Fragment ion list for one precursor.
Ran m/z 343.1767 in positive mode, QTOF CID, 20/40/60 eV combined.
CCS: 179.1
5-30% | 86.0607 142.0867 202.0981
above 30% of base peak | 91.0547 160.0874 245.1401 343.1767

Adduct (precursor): [M+H]+. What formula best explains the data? C18H22N4O3. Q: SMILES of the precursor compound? O=C(C1CCOC1)N1CCOCC1c1ncnn1Cc1ccccc1.
